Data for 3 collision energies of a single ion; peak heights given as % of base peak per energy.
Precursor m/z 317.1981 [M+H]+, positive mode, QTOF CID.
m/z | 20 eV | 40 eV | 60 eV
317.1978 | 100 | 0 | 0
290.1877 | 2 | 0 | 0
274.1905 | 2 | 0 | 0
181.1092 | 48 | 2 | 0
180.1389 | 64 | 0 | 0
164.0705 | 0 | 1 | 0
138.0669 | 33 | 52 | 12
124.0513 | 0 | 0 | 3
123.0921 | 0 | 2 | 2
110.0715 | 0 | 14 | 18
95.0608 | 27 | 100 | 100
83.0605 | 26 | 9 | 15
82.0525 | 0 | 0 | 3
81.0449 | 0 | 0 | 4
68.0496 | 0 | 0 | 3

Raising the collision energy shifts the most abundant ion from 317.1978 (C17H25N4O2+) to 95.0608 (C5H7N2+).
Q: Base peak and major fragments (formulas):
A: 181.1092 C8H13N4O+, 180.1389 C11H18NO+, 138.0669 C6H8N3O+, 110.0715 C5H8N3+, 95.0608 C5H7N2+, 83.0605 C4H7N2+
Q: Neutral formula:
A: C17H24N4O2
Q: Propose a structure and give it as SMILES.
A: c1(C(C)C)ccccc1OCCNC(=O)NCc1ccnn1C
